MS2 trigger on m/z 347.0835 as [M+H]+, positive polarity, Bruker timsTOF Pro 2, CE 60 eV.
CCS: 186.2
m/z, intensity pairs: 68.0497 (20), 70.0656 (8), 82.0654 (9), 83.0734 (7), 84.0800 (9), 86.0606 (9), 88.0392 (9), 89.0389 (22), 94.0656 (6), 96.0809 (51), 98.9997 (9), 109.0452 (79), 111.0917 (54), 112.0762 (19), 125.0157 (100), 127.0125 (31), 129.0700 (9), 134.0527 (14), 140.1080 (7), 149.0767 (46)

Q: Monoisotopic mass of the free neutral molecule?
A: 346.0754
Q: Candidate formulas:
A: C11H14N4O9 (+0.4 ppm), C11H13F2N6O3P (+2.1 ppm), C14H19ClN2O4S (+2.4 ppm), C11H17ClF2N2O6 (+5.5 ppm), C11H23ClN2O4S2 (-7.4 ppm); 118 CHNOPSFCl formulas within 10 ppm
Q: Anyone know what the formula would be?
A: C14H19ClN2O4S
Q: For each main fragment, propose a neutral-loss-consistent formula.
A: 125.0157 C7H6Cl+; 111.0917 C6H11N2+; 96.0809 C6H10N+
Q: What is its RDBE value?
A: 6
Q: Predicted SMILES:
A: S(=O)(=O)(NC1CCN(CC(=O)O)CC1)c1ccc(Cl)c(C)c1
Q: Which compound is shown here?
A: 2-[4-(4-chloro-3-methylbenzenesulfonamido)piperidin-1-yl]acetic acid
